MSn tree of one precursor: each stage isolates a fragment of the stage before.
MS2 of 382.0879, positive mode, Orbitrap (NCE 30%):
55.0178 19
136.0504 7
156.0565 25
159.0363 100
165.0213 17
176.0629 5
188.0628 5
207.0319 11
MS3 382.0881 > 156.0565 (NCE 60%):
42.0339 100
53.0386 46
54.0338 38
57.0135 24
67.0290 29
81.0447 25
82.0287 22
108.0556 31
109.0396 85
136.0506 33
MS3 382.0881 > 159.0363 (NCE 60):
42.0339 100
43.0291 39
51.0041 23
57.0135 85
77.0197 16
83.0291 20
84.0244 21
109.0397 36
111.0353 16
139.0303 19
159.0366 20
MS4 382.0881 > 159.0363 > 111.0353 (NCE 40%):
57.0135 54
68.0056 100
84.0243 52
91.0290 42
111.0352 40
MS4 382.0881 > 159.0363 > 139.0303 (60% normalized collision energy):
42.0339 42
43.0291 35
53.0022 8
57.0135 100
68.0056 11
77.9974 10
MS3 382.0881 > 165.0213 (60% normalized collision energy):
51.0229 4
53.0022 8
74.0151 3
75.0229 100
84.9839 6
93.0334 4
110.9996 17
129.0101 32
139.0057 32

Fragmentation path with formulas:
C16H15ClF2N5O2+ -(C10H8ClFN2O)-> C6H7FN3O+
C16H15ClF2N5O2+ -(C10H10ClN3O)-> C6H5F2N2O+ -(CHFO)-> C5H4FN2+
C16H15ClF2N5O2+ -(C10H10ClN3O)-> C6H5F2N2O+ -(FH)-> C6H4FN2O+
C16H15ClF2N5O2+ -(C8H9F2N3O2)-> C8H6ClN2+
{"adduct": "[M+H]+", "formula": "C16H14ClF2N5O2", "smiles": "Cn1cc(C(=O)NCCc2nc(-c3ccc(Cl)cc3)no2)c(C(F)F)n1"}
